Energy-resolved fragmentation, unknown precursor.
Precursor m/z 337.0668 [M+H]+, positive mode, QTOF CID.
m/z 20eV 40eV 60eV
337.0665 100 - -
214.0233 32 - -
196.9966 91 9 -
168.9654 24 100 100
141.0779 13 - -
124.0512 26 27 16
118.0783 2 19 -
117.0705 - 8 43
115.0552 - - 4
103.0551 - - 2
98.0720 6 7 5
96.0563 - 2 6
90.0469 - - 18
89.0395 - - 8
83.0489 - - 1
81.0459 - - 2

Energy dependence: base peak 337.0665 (C14H18BrN4O+) at low CE -> 168.9654 (C7H6Br+) at high CE.
{"formula": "C14H17BrN4O", "smiles": "CC(CNC(=O)Nc1ccn(C)n1)c1ccc(Br)cc1", "name": "1-[2-(4-bromophenyl)propyl]-3-(1-methyl-1H-pyrazol-3-yl)urea"}
